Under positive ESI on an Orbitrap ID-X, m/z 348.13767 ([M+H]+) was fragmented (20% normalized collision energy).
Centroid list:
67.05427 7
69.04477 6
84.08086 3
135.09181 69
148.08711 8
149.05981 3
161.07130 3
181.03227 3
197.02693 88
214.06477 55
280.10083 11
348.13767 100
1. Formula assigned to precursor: C17H22N3O3S+
2. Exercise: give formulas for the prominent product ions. 280.10083 C14H18NO3S+; 214.06477 C8H12N3O2S+; 197.02693 C9H9O3S+; 148.08711 C8H10N3+; 135.09181 C8H11N2+
3. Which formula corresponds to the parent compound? C17H21N3O3S
4. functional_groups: sulfonamide; benzene ring; pyrazole
5. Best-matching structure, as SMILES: c12cc(S(=O)(=O)NC3CC(Cn4cccn4)C3)ccc1OC(C)C2
